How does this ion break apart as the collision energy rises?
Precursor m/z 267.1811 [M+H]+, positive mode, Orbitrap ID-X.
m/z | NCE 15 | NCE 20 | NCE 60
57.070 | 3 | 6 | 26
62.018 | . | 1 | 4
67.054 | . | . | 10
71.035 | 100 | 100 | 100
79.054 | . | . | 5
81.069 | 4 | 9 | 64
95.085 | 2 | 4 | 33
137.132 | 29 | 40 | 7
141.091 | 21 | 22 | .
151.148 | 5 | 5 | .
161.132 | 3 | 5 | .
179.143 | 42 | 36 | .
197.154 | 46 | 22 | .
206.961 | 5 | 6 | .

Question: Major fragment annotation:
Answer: 197.154 C12H21O2+; 179.143 C12H19O+; 141.091 C8H13O2+; 137.132 C10H17+; 95.085 C7H11+; 81.069 C6H9+; 71.035 CH3N4+; 57.070 C4H9+
Question: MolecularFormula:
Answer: C13H22N4O2
Question: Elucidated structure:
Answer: C1CC(CC(=O)O)(n2cnnn2)CCC1C(C)(C)C
